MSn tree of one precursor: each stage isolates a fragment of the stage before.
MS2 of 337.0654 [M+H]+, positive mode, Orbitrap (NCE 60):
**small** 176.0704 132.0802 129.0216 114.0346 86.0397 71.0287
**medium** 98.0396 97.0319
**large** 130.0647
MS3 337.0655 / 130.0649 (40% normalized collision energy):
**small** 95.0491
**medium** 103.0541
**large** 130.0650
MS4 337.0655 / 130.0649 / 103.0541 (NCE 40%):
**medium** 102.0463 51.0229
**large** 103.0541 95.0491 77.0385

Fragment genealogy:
C15H14FN2O4S+, minus C6H6FNO4S gives C9H8N+, minus CHN gives C8H7+
{"formula": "C15H13FN2O4S", "smiles": "O=C(O)C1Cc2ccccc2CN1S(=O)(=O)c1cncc(F)c1", "name": "(3S)-2-[(5-fluoropyridin-3-yl)sulfonyl]-1,2,3,4-tetrahydroisoquinoline-3-carboxylic acid"}
